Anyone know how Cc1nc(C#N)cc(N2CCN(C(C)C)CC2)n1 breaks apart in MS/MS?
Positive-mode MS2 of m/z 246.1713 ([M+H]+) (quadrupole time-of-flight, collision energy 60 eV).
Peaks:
(91.0297 100%) "C5H3N2+"
(92.0372 41%) "C5H4N2+"
(93.0454 8%) "C5H5N2+"
(118.0406 90%) "C6H4N3+"
(120.0564 7%) "C6H6N3+"
(146.0720 37%) "C8H8N3+"
(159.0683 9%) "C8H7N4+"
(161.0822 19%) "C8H9N4+"
